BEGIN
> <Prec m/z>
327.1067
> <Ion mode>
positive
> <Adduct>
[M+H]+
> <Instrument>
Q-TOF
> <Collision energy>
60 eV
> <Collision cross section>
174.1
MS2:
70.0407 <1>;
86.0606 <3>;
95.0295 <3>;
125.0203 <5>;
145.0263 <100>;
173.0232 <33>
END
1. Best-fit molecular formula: C14H13F3N4O2
2. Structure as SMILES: O=C(c1ccc(C(F)F)c(F)c1)N1CCOCC1c1nc[nH]n1
